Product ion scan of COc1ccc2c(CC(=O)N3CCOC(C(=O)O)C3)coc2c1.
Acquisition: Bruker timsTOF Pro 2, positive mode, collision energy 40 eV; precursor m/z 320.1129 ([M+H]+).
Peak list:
86.0600:29[C4H8NO+] 116.0619:5[C9H8+] 118.0409:2[C8H6O+] 130.0507:7[C5H8NO3+] 132.0664:9[C5H10NO3+] 133.0658:9[C9H9O+] 146.0363:5[C9H6O2+] 161.0598:100[C10H9O2+]
Collision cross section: 171.8
